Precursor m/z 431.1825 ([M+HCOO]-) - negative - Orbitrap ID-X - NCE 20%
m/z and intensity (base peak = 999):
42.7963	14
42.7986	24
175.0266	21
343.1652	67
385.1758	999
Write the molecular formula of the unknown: C21H26N2O5
Main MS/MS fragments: 385.1758 C21H25N2O5-, 343.1652 C19H23N2O4-
Neutral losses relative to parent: CH2O2 (formic acid from the adduct) to 385.1758
Calc. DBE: 10
Identify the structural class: Benzoxazines / Benzoxazinones
Canonical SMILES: COc1ccc(CC(C)(C)NCC(O)c2cc(O)cc3c2OCC(=O)N3)cc1
Identify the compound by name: Olodaterol
